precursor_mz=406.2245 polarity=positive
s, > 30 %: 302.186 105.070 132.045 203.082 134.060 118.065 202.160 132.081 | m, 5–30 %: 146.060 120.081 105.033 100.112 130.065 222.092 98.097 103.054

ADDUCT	[M+H]+
FORMULA	C23H27N5O2
FRAGMENTS	202.160 C14H20N+, 146.060 C9H8NO+, 134.060 C8H8NO+, 132.081 C9H10N+, 132.045 C8H6NO+, 120.081 C8H10N+, 118.065 C8H8N+, 105.070 C8H9+
GROUPS	amide, tertiary amine, benzene ring, piperidine
SMILES	CC1CCCCN1Cc1ccccc1CNC(=O)Cn1nnc2ccccc2c1=O
NAME	N-({2-[(2-methylpiperidin-1-yl)methyl]phenyl}methyl)-2-(4-oxo-3,4-dihydro-1,2,3-benzotriazin-3-yl)acetamide
INSTRUMENT	Bruker timsTOF Pro 2
COLLISION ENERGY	40 eV
CCS	192.4
